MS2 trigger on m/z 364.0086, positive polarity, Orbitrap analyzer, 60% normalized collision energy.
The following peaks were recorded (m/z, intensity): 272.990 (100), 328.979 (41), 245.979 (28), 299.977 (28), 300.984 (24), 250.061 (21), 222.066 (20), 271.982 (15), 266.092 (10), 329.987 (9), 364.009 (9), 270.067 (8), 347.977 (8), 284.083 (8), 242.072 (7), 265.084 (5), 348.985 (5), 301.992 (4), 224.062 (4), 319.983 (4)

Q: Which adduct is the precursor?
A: [M+H]+
Q: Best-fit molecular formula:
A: C15H11BrFN3O2
Q: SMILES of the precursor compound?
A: c1(F)cc(Br)ccc1Nc1ncnc2cc(O)c(OC)cc12
